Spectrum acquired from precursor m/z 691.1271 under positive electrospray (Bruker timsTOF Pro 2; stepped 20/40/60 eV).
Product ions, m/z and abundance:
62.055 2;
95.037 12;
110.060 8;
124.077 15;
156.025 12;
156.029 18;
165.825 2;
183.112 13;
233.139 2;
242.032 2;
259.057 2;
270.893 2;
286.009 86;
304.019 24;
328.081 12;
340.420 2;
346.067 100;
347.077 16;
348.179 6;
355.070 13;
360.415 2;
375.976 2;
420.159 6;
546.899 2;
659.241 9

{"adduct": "[2M+H]+", "formula": "C13H13F2N3O4S", "fragments": "346.067 C13H14F2N3O4S+, 156.025 C7H4F2NO+", "smiles": "CC(C)n1cc(S(=O)(=O)Nc2cc(F)c(C(=O)O)c(F)c2)cn1", "name": "2,6-difluoro-4-[1-(propan-2-yl)-1H-pyrazole-4-sulfonamido]benzoic acid"}
